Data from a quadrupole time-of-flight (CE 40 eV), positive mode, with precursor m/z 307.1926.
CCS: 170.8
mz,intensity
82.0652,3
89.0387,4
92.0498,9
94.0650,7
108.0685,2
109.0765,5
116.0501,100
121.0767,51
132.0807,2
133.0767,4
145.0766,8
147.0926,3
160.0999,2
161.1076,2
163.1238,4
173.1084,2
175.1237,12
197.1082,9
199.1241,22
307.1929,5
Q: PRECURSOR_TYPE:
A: [M+H]+
Q: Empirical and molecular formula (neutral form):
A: C19H22N4
Q: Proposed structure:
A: Cc1cccc(NCC2CCN(Cc3cccc(C#N)c3)C2)n1
